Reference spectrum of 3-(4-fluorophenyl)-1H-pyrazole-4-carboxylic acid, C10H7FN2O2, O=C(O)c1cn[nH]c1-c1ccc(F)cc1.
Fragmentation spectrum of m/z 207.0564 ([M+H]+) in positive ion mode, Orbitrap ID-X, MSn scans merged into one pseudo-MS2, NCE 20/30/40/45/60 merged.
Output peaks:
**strong (> 30 %)** 134.0400, 162.0349, 189.0457, 207.0561
**medium (5–30 %)** 57.0135, 75.0228, 83.0290, 95.0291, 107.0291, 109.0447, 113.0396, 123.0352, 133.0447, 136.0556
**weak (≤ 5 %)** 81.0134, 122.0400
